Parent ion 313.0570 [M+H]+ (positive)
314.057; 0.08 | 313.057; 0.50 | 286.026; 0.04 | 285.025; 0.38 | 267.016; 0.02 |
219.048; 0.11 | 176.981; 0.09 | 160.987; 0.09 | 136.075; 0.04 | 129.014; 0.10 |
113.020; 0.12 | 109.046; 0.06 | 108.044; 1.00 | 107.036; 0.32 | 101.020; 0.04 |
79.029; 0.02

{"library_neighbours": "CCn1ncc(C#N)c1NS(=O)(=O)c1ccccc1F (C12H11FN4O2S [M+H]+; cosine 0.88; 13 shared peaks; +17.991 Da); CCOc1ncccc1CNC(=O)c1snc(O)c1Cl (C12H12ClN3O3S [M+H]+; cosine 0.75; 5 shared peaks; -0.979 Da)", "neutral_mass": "312.0493", "formula": "C12H10F2N4O2S", "neutral_losses": "C2H4 (ethylene) to 285.025", "groups": "nitrile; sulfonamide; benzene ring; pyrazole; aryl fluoride", "smiles": "CCn1ncc(C#N)c1NS(=O)(=O)c1c(F)cccc1F", "instrument": "Bruker timsTOF Pro 2", "collision_energy": "20/40/60 eV combined", "ccs": "162.1"}
